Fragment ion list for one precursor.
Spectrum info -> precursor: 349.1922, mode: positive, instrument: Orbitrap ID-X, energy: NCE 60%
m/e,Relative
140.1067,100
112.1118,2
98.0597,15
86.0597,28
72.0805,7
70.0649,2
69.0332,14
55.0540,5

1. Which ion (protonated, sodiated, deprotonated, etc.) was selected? [M+H]+
2. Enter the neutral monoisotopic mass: 348.1849
3. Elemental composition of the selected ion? C19H26FN2O3+
4. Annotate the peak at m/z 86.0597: C4H8NO+
5. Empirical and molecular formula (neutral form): C19H25FN2O3
6. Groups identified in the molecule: amide; lactam; benzene ring; morpholine; aryl fluoride
7. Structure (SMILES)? CC(C)C(C(=O)N1CCOC(c2cccc(F)c2)C1)N1CCCC1=O
